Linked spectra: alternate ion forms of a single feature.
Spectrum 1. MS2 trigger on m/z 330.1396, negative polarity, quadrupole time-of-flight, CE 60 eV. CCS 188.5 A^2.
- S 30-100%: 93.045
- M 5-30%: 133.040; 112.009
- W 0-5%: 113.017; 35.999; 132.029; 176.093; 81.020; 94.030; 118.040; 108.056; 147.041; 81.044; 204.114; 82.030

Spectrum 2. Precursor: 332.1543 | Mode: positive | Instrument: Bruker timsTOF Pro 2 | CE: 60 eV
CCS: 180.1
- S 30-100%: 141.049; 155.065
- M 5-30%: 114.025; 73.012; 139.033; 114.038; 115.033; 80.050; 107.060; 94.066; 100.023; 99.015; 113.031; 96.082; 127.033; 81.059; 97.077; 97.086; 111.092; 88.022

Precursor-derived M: 331.1469 from 330.1396 as [M-H]-, 331.1470 from 332.1543 as [M+H]+.
- Which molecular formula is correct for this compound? C16H21N5OS
- Key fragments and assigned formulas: from the [M-H]- precursor, 133.040 C7H5N2O-; 113.017 C4H5N2S-; 112.009 C4H4N2S-; 93.045 C5H5N2-
- Best-matching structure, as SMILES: C1(C)CN(CC(=O)Nc2cccnc2)CCN1c1nc(C)cs1
